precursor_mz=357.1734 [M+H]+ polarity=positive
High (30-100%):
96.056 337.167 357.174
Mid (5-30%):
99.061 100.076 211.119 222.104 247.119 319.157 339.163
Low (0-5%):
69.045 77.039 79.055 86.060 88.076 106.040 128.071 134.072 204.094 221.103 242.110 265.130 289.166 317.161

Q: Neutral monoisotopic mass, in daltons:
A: 356.1660
Q: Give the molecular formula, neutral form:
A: C16H22F2N4O3
Q: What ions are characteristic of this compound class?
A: 100.076 = methylene-morpholinium
Q: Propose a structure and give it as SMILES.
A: O=C(Nc1ccn(CC(=O)N2CCOCC2)n1)C1CCC(F)(F)CC1
Q: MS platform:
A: Bruker timsTOF Pro 2
Q: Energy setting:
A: 20/40/60 eV combined
Q: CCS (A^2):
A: 191.6
